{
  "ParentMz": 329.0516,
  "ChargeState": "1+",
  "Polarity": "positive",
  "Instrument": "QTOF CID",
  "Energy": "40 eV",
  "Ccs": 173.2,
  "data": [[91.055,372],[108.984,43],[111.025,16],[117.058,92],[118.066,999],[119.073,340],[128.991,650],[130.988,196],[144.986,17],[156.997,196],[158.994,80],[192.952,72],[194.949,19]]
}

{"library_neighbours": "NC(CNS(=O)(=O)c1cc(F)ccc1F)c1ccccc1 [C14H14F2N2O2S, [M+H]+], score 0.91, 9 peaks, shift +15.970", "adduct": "[M+H]+", "neutral_mass": "328.0449", "candidate_formulas": "C13H14FN2O3PS (-1.1 ppm), C14H14ClFN2O2S (-1.6 ppm), C9H17ClN4O3S2 (+3.9 ppm), C8H16ClF3N2O4S (-8.6 ppm); 105 CHNOPSFCl formulas within 10 ppm", "formula": "C14H14ClFN2O2S", "fragments": "192.952 C6H3ClFO2S+, 119.073 C8H9N+, 117.058 C8H7N+, 108.984 C6H2Cl+, 91.055 C7H7+", "diagnostic_ions": "91.055 = benzyl/tropylium", "groups": "primary amine, sulfonamide, benzene ring, aryl fluoride, aryl chloride", "smiles": "NC(CNS(=O)(=O)c1cc(F)ccc1Cl)c1ccccc1", "name": "N-(2-amino-2-phenylethyl)-2-chloro-5-fluorobenzene-1-sulfonamide"}
